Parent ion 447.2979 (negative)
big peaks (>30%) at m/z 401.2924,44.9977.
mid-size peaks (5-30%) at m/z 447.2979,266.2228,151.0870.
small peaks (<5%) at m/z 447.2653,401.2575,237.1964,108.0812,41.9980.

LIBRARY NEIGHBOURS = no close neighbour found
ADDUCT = [M+HCOO]-
NEUTRAL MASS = 402.2995
FORMULA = C23H38N4O2
SMILES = Cc1[nH]c(C(=O)N2CCC(CC(=O)NCCN3CCCCCC3)CC2)c(C)c1C
INSTRUMENT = Orbitrap ID-X, MSn scans merged into one pseudo-MS2
COLLISION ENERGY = stepped or merged NCE 15/20/40/60
